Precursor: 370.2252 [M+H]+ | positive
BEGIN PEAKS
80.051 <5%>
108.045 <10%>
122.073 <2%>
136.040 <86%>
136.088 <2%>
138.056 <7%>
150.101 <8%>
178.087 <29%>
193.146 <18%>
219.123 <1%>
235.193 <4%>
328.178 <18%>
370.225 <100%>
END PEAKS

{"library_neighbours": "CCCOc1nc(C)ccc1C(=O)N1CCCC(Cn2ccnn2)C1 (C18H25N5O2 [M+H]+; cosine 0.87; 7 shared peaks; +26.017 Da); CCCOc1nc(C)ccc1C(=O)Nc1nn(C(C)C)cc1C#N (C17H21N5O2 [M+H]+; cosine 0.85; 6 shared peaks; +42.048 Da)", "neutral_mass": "369.2165", "formula": "C20H27N5O2", "fragments": "328.178 C17H22N5O2+, 193.146 C10H17N4+, 178.087 C10H12NO2+, 150.101 C8H12N3+, 138.056 C7H8NO2+, 136.040 C7H6NO2+, 108.045 C6H6NO+, 80.051 C5H6N+", "neutral_losses": "C3H6 (propene) to 328.178", "smiles": "C1CN(C(=O)c2ccc(C)nc2OCCC)CCCN1c1ccc(C)nn1", "instrument": "Bruker timsTOF Pro 2", "collision_energy": "20/40/60 eV combined", "ccs": "185.0"}
